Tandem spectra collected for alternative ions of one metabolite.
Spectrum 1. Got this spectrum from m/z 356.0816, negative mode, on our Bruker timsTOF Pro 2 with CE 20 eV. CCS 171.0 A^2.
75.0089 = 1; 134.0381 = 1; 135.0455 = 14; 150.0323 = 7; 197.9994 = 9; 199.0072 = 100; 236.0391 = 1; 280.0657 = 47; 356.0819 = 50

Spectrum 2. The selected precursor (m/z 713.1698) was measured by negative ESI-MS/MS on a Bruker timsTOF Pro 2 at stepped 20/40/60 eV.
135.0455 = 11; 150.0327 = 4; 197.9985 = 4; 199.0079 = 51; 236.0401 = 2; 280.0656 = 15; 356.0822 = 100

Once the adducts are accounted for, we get 357.0889 from 356.0816 as [M-H]-, 357.0885 from 713.1698 as [2M-H]-.
What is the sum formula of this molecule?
C15H19NO7S
Major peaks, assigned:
from the [2M-H]- precursor, 356.0822 C15H18NO7S-, 280.0656 C13H14NO4S-, 199.0079 C8H7O4S-, 197.9985 C8H6O4S-, 135.0455 C8H7O2-
Best-matching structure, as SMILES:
O=S(=O)(c1cccc2c1OCCO2)N1CCCC1(COC)C(=O)O
Identify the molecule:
1-(2,3-dihydro-1,4-benzodioxine-5-sulfonyl)-2-(methoxymethyl)pyrrolidine-2-carboxylic acid
